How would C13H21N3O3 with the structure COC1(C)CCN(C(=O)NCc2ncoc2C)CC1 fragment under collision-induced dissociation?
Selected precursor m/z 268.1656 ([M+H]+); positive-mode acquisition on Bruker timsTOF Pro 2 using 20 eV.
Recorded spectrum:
(96.045,41)
(98.097,52)
(130.123,24)
(139.051,42)
(141.103,47)
(156.102,100)
(236.140,59)
(268.166,27)
